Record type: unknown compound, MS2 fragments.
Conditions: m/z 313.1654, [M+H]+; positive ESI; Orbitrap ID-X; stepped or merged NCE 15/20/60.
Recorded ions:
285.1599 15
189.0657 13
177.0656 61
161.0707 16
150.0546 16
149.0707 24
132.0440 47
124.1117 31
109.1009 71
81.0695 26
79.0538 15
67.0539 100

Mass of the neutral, [M+H]+ basis: 313.1654 - 1.0073 = 312.1581 Da
The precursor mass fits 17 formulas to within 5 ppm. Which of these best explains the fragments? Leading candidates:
C17H20N4O2 -1.6 ppm, 100%
C8H22FN8O2P -2.0 ppm, 80%
C9H22ClFN8O -2.5 ppm, 77%
C10H17FN10O +3.3 ppm, 76%
C10H20N10S -3.8 ppm, 76%
Fragment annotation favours C17H20N4O2, with a -1.6 ppm error and RDBE of 10.
Peak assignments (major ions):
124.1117 C8H14N+, loss of C9H7N3O2
109.1009 C8H13+, loss of C9H8N4O2
81.0695 C6H9+, loss of C11H12N4O2
79.0538 C6H7+, loss of C11H14N4O2
67.0539 C5H7+, loss of C12H14N4O2
Which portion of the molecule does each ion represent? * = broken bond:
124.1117 *NCCC1=CCCCC1
109.1009 *CCC1=CCCCC1
81.0695 *C1=CCCCC1
79.0538 *C1=CCCCC1
In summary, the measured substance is N(CCC1=CCCCC1)C(=O)Cn1nnc2ccccc2c1=O, of composition C17H20N4O2.
